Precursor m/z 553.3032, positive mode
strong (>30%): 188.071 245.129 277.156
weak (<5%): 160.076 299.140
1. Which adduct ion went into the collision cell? [2M+H]+
2. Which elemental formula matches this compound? C15H20N2O3
3. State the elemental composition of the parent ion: C30H41N4O6+
4. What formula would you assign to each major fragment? 277.156 C15H21N2O3+, 245.129 C14H17N2O2+, 188.071 C11H10NO2+
5. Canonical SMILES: CCN1CC(C(=O)Nc2ccccc2COC)CC1=O
6. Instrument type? Bruker timsTOF Pro 2
7. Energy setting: 20/40/60 eV combined
8. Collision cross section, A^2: 228.2
